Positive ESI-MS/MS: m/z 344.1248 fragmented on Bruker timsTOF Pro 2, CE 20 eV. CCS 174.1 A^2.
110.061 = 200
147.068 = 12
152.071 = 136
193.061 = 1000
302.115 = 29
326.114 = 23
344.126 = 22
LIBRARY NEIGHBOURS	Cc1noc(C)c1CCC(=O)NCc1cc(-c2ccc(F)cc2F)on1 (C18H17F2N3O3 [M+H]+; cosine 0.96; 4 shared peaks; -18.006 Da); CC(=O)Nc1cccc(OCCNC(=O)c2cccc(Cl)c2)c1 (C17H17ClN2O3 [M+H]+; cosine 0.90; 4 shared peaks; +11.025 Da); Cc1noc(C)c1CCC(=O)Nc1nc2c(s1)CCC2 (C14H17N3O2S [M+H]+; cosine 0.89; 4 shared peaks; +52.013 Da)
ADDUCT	[M+H]+
FORMULA	C17H17N3O5
SMILES	CC(=O)Nc1cccc(OCCNC(=O)c2ccc([N+](=O)[O-])cc2)c1
